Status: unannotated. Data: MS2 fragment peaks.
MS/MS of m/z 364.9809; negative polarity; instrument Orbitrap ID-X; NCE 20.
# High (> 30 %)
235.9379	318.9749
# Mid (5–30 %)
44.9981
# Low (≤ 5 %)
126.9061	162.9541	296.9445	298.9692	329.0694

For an [M+HCOO]- ion, the uncharged species has mass 364.9809 - 44.9982 = 319.9827 Da.
The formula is C10H10FIN2O (+1.6 ppm, RDBE 6).
Observed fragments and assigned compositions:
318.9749 C10H9FIN2O-, loss of formic acid from the adduct (CH2O2)
235.9379 C6H4FIN-, loss of C5H7NO3
These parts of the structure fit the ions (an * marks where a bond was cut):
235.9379 *Nc1ccc(I)cc1F
Taken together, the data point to 1-Cyclopropyl-3-(2-fluoro-4-iodophenyl)urea (C10H10FIN2O; N(C(=O)NC1CC1)c1ccc(I)cc1F).
